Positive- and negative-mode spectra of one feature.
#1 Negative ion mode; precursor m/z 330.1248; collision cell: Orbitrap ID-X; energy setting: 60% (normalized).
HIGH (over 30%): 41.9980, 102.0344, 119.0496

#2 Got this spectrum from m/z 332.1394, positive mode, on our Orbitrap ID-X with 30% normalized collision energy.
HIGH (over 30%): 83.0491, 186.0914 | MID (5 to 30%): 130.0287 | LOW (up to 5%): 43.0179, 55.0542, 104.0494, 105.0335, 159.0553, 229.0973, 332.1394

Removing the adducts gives 331.1321 from 330.1248 as [M-H]-; 331.1321 from 332.1394 as [M+H]+.
Formula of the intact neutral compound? C20H17N3O2. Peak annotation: from the [M-H]- precursor, 119.0496 C8H7O-; 102.0344 C7H4N-; 41.9980 CNO-. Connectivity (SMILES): Cc1oc(-c2ccccc2)nc1CCNC(=O)c1cccc(C#N)c1.
